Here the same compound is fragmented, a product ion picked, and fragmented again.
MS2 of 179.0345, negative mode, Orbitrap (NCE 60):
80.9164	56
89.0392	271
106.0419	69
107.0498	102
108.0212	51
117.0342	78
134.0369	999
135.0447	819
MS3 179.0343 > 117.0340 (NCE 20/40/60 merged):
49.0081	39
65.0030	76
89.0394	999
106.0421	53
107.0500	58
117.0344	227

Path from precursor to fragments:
C9H7O4- -(CH2O3)-> C8H5O-
State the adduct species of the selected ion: [M-H]-
Anyone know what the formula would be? C9H8O4
Identify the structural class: Phenylpropanoids and polyketides > Cinnamic acids and derivatives > Hydroxycinnamic acids and derivatives
Assigned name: caffeic acid
Enter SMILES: O=C(O)C=Cc1ccc(O)c(O)c1
Natural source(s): Vitis vinifera, Olea europaea and others
